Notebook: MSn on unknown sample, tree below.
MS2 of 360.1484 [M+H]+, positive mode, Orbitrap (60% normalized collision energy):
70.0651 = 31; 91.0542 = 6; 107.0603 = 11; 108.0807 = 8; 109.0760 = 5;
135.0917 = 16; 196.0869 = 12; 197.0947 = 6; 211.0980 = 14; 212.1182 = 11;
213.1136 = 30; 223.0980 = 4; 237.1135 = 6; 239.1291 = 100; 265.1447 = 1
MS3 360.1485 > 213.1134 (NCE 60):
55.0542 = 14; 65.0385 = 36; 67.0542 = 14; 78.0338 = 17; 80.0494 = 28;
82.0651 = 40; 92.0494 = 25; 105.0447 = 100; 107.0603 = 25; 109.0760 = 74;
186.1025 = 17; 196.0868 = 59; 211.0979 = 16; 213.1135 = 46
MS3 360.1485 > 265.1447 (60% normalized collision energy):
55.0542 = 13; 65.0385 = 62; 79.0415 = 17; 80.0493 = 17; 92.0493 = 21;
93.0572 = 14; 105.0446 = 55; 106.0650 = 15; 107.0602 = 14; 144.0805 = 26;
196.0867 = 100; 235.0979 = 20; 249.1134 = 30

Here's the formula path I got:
C17H22N5O2S+ -(C5H9NO2S)-> C12H13N4+
C17H22N5O2S+ -(CH5NO2S)-> C16H17N4+
formula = C17H21N5O2S
smiles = CS(=O)(=O)NC1CC(Nc2nc(-c3cccnc3)nc3c2CCC3)C1
